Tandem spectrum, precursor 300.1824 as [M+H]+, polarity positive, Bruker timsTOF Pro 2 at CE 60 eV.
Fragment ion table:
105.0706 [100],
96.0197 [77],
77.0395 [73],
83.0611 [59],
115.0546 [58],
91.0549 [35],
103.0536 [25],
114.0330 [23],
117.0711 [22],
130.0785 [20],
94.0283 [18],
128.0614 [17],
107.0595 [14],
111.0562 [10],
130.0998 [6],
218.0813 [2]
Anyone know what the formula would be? C16H21N5O
Candidate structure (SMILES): c1(C(=O)N2CC(C)(C)C2c2ccccc2)cn(CCN)nn1
Name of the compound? 2-[4-(3,3-dimethyl-2-phenylazetidine-1-carbonyl)-1H-1,2,3-triazol-1-yl]ethan-1-amine
